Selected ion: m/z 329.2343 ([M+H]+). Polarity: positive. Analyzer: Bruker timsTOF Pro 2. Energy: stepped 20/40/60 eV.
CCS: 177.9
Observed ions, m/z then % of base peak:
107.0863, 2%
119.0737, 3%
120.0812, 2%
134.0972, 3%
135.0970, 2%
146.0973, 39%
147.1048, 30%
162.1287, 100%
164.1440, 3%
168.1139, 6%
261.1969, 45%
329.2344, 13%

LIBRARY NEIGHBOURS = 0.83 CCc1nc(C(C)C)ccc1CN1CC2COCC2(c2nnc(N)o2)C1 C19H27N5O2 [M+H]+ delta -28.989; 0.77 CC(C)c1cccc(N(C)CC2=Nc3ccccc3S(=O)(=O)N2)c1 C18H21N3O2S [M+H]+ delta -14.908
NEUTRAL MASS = 328.2263
CANDIDATE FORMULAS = C19H28N4O (+2.2 ppm), C17H33N2O2P (-2.9 ppm), C9H29FN10S (-3.4 ppm); 13 CHNOPSFCl formulas within 10 ppm
FORMULA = C19H28N4O
PRECURSOR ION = C19H29N4O+
FRAGMENTS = 261.1969 C16H25N2O+; 168.1139 C8H14N3O+; 162.1287 C11H16N+; 147.1048 C10H13N+; 146.0973 C10H12N+
SMILES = CCc1nc(C(C)C)ccc1CN1CC(OC)CC1c1ncc[nH]1
